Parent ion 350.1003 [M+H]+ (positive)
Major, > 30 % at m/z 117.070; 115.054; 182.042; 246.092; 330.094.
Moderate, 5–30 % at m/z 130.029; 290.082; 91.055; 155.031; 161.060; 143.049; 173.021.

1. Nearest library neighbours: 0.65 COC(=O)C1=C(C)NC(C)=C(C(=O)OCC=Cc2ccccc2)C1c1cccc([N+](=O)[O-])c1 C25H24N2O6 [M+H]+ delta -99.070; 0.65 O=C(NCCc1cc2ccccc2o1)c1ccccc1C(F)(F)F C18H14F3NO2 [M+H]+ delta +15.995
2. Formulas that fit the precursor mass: C18H14F3NO3 (+1.3 ppm), C15H18F3NO3S (-8.4 ppm), C14H10F3N7O (+9.0 ppm), C9H18ClF2N5O5 (-9.8 ppm); 94 CHNOPSFCl formulas within 10 ppm
3. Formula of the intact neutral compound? C18H14F3NO3
4. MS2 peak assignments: 330.094 C18H14F2NO3+; 246.092 C17H12NO+; 182.042 C9H6F2NO+; 117.070 C9H9+; 115.054 C9H7+
5. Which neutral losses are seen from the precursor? FH (hydrogen fluoride) to 330.094
6. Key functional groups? carboxylic acid, amide, benzene ring, trifluoromethyl
7. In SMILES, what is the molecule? O=C(O)c1ccc2c(c1)CN(C(=O)c1ccccc1C(F)(F)F)CC2
8. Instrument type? Bruker timsTOF Pro 2
9. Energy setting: 40 eV
10. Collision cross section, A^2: 175.8
